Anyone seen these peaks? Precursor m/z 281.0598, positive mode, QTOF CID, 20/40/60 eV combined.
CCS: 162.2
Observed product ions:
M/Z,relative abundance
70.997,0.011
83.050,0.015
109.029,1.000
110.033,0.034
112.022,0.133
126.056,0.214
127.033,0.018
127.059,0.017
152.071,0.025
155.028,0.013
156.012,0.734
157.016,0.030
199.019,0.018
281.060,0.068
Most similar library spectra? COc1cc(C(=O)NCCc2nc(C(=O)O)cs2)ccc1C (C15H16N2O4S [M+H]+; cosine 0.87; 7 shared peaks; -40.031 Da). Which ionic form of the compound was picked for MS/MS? [M+H]+. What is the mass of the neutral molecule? 280.0518. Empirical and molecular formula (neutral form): C12H12N2O4S. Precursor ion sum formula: C12H13N2O4S+. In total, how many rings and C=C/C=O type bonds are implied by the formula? 8. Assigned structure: Cc1ccc(C(=O)NC(C)c2ncc(C(=O)O)s2)o1.
